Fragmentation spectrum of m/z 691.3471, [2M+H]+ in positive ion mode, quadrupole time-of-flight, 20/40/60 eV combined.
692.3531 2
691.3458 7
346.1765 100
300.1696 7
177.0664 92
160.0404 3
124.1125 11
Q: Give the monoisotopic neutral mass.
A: 345.1689
Q: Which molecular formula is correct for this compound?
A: C18H23N3O4
Q: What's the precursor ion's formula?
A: C36H47N6O8+
Q: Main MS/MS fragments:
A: 346.1765 C18H24N3O4+, 300.1696 C17H22N3O2+, 177.0664 C9H9N2O2+, 160.0404 C9H6NO2+, 124.1125 C8H14N+
Q: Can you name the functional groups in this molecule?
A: carboxylic acid; amide; urea; benzene ring; pyrrolidine
Q: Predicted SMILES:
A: NC(=O)NCc1ccc(C(=O)N2C(C(=O)O)CC3CCCCC32)cc1
